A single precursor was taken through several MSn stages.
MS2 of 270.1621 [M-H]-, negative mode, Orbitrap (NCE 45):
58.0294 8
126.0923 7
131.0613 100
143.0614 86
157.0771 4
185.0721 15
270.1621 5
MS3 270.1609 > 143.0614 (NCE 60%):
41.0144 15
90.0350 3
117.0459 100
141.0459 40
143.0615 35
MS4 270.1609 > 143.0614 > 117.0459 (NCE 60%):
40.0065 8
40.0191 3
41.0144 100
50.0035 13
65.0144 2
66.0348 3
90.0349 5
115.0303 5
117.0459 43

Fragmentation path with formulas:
C16H20N3O- -(C7H13NO)-> C9H7N2- -(C2H2)-> C7H5N2-
formula	C16H21N3O
smiles	O=C(CCCc1nc2ccccc2[nH]1)NC1CCCC1
